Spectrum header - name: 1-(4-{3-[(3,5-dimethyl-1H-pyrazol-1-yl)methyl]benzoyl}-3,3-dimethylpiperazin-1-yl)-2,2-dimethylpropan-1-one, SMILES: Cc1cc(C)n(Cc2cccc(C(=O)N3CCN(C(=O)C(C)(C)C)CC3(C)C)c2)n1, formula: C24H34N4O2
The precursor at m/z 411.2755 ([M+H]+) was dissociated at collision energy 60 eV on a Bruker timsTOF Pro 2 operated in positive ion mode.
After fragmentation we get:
Intense (30-100%) at m/z 160.0768 [C10H10NO+], 185.1086 [C12H13N2+].
Moderate (5-30%) at m/z 89.0391 [C7H5+], 91.0548 [C7H7+], 109.0766 [C6H9N2+], 119.0500 [C8H7O+], 144.0820 [C10H10N+], 170.0851 [C11H10N2+], 213.1035 [C13H13N2O+].
Faint (0-5%) at m/z 118.0421, 143.0740 [C10H9N+], 162.0926 [C10H12NO+].
Ion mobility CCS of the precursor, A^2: 196.4
